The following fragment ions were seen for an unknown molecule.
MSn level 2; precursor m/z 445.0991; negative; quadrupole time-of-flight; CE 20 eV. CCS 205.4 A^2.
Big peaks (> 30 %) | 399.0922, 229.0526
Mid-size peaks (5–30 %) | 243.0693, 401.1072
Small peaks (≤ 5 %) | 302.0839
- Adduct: [M+HCOO]-
- What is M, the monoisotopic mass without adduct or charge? 400.1005
- What's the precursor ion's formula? C20H18FN4O5S-
- Major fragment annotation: 401.1072 C19H18FN4O3S-; 399.0922 C19H16FN4O3S-; 229.0526 C11H6FN4O-
- Which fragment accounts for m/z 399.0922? C19H16FN4O3S-
- Precursor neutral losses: CH2O2 (formic acid from the adduct) to 399.0922
- Composition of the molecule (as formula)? C19H17FN4O3S
- Degrees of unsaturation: 13
- Which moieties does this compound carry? alcohol; benzene ring; thiophene; pyrazole; pyrimidine; aryl fluoride
- What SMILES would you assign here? C(OCC(O)Cn1cnc2c(cnn2-c2ccc(F)cc2)c1=O)c1cccs1
- Record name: 1-(4-fluorophenyl)-5-{2-hydroxy-3-[(thiophen-2-yl)methoxy]propyl}-1H,4H,5H-pyrazolo[3,4-d]pyrimidin-4-one
